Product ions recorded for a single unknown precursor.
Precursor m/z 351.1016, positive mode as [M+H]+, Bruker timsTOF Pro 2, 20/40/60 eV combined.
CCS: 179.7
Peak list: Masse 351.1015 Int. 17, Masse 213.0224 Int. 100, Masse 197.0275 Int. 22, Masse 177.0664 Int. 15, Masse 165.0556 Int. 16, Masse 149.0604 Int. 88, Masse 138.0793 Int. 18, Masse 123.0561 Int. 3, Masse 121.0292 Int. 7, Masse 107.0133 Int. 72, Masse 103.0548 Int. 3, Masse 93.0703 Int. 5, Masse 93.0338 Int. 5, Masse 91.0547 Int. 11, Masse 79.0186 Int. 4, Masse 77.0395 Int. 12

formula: C16H18N2O5S
rdbe: 9
groups: aniline nitrogen; sulfonamide; benzene ring
smiles: c1(C2CC2)onc(C)c1NS(=O)(=O)c1ccc2c(c1)OCCCO2
name: N-(5-cyclopropyl-3-methyl-1,2-oxazol-4-yl)-3,4-dihydro-2H-1,5-benzodioxepine-7-sulfonamide
